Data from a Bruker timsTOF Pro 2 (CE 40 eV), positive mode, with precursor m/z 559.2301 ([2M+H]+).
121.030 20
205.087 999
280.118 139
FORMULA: C14H17NO5
SMILES: O=C(O)CNC(=O)c1cccc(OCC2CCCO2)c1
